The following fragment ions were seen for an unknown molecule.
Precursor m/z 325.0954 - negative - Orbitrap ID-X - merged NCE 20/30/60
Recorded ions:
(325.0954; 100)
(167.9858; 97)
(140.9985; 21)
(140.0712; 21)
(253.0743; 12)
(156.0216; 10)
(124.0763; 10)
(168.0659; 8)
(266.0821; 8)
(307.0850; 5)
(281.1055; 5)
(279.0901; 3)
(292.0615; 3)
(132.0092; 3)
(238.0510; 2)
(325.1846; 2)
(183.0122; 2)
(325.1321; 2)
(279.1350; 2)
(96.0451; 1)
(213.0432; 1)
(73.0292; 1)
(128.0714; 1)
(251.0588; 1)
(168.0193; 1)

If [M-H]- is correct, the neutral compound is 325.0954 + 1.0073 = 326.1027 Da.
Only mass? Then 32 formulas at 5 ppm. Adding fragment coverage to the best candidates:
C13H15FN4O5 +0.1 ppm, 82%
C11H17F3N4O2S +0.8 ppm, 85%
C9H20ClN6O3P +1.1 ppm, 90%
C15H19ClN2O4 -2.0 ppm, 98%
C10H16F2N4O6 -3.4 ppm, 86%
Fragment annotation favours C15H19ClN2O4, with a -2.0 ppm error and RDBE of 7.
Annotated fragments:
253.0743 C12H14ClN2O2-, loss of C3H4O2
167.9858 C7H3ClNO2-, loss of C8H15NO2
156.0216 C7H7ClNO-, loss of C8H11NO3
140.0712 C7H10NO2-, loss of C8H8ClNO2
124.0763 C7H10NO-, loss of C8H8ClNO3
Pieces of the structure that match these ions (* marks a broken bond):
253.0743 *CCCN(*)CC(=O)Nc1ccc(OC)c(Cl)c1
167.9858 *Oc1ccc(NC(*)=O)cc1Cl
156.0216 *Nc1ccc(OC)c(Cl)c1
140.0712 *CN1CCCC1(C)C(=O)O
Our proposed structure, COc1ccc(NC(=O)CN2CCCC2(C)C(=O)O)cc1Cl, matches the formula C15H19ClN2O4.
